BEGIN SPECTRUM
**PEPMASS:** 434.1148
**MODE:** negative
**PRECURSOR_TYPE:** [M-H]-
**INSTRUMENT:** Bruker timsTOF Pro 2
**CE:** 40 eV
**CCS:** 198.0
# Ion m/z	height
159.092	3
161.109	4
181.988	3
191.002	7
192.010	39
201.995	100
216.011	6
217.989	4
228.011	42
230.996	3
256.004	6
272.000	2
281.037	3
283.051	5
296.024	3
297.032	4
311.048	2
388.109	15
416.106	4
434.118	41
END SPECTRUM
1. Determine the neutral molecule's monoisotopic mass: 435.1228
2. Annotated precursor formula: C21H19F3N3O2S-
3. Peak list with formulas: 388.109 C20H17F3N3S-, 228.011 C10H5F3NS-, 201.995 C8H3F3NS-, 192.010 C7H5F3NS-, 191.002 C7H4F3NS-
4. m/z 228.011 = C10H5F3NS-
5. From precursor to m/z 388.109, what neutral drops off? CH2O2
6. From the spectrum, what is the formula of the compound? C21H20F3N3O2S
7. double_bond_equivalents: 12
8. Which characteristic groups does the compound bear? amide, lactam, aniline nitrogen, thioether, benzene ring, piperazine, trifluoromethyl
9. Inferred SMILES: O=C1Nc2cc(C(F)(F)F)ccc2SC1CC(=O)N1CCN(c2ccccc2)CC1
10. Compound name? 2-[2-oxo-2-(4-phenylpiperazin-1-yl)ethyl]-6-(trifluoromethyl)-3,4-dihydro-2H-1,4-benzothiazin-3-one
